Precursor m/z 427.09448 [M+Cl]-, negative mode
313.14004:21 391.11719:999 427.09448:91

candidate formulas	C22H15F3N4 (+0.5 ppm), C16H17FN6O5 (+1.6 ppm), C14H19F3N6O2S (+2.2 ppm), C16H25FN2O4S2 (+2.8 ppm); 81 CHNOPSFCl formulas within 5 ppm
formula	C14H19F3N6O2S
precursor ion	C14H19ClF3N6O2S-
fragments	391.11719 C14H18F3N6O2S-
neutral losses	ClH (hydrogen chloride) to 391.11719
rdbe	7
smiles	Cc1c(NCC2CCCN2S(C)(=O)=O)nn2c(C(F)(F)F)nnc2c1C
instrument	Orbitrap ID-X
collision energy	NCE 15
